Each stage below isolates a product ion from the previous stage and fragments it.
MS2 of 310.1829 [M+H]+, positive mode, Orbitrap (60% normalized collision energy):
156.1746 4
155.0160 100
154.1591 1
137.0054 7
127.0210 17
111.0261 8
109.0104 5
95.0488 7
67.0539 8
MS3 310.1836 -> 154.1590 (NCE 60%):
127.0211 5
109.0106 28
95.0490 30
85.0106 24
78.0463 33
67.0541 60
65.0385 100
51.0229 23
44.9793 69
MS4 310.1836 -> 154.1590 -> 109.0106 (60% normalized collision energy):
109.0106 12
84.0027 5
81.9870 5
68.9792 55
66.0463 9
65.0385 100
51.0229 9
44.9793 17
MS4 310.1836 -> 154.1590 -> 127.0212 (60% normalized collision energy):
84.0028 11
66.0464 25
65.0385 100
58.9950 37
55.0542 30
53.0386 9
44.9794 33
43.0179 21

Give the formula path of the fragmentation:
C17H28NO2S+ -(C7H8O2S)-> C10H20N+
Q: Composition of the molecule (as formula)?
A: C17H27NO2S
Q: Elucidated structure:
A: Cc1sc(C(=O)O)cc1CN1CCCC(C(C)(C)C)CC1
